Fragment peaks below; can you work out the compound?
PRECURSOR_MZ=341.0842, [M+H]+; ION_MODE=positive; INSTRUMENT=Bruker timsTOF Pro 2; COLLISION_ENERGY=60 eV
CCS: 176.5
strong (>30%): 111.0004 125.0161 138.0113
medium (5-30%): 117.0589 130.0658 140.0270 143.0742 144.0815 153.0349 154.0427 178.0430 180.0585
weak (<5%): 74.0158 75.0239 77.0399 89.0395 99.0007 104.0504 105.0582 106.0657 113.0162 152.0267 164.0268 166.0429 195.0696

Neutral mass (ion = [M+H]+): 341.0842 - 1.0073 = 340.0769 Da.
formula_candidates=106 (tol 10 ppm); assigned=C14H17ClN4O2S; error=+2.5 ppm; rdbe=8
Interpreting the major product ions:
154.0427 C6H8N3S+, loss of C8H10ClNO2
144.0815 C10H10N+, loss of C4H8ClN3O2S
143.0742 C10H9N+, loss of C4H9ClN3O2S
140.0270 C5H6N3S+, loss of C9H12ClNO2
138.0113 C5H4N3S+, loss of C9H14ClNO2
130.0658 C9H8N+, loss of C5H10ClN3O2S
117.0589 C8H7N+, loss of C6H11ClN3O2S
89.0395 C7H5+, loss of C7H13ClN4O2S
75.0239 C6H3+, loss of C8H15ClN4O2S
Bond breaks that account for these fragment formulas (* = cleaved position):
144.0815 *c1ccc(N2CCC(*)C2)cc1
143.0742 *c1ccc(N2CCC(*)C2)cc1
75.0239 *c1ccc(*)cc1
It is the C14H17ClN4O2S compound drawn as c1cc(N2CCC(NS(=O)(=O)c3ccnn3C)C2)ccc1Cl.
